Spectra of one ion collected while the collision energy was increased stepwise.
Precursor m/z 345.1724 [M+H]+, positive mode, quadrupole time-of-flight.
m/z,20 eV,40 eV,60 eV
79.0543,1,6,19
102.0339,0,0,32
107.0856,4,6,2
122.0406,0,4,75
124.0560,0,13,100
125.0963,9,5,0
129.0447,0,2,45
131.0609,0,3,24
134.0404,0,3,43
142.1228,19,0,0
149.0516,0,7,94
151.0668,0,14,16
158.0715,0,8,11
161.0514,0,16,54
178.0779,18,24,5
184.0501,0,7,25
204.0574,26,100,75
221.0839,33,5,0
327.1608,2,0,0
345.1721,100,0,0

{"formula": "C18H21FN4O2", "smiles": "C1CCC2OCCC2C1NC(=O)Nc1cnn(-c2ccccc2F)c1"}
